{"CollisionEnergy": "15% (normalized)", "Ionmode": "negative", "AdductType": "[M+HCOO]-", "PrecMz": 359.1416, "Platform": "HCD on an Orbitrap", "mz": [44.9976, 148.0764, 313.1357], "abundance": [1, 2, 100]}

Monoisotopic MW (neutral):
314.1431
What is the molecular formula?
C18H19FN2O2
Assign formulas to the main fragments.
313.1357 C18H18FN2O2-
What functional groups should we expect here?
amide; benzene ring; pyridine; aryl fluoride
2D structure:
O=C(COc1ccnc2c1CCCC2)NCc1ccccc1F
